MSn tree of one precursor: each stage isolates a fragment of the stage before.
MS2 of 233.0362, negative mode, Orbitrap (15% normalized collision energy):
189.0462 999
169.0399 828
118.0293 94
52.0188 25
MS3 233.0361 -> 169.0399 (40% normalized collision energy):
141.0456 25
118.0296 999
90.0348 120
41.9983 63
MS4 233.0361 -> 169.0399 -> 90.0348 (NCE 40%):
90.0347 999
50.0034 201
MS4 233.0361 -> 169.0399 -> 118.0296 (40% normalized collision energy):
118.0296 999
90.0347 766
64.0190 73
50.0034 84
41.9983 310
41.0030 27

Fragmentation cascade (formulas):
C11H6FN2O3- -(CHFO2)-> C10H5N2O- -(C3HN)-> C7H4NO-
Q: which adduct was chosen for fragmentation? [M-H]-. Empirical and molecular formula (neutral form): C11H7FN2O3. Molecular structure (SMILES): O=C(O)c1ccc(=O)n(-c2ccccc2F)n1. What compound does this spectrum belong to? 1-(2-FLUOROPHENYL)-6-OXO-1,6-DIHYDROPYRIDAZINE-3-CARBOXYLIC ACID.
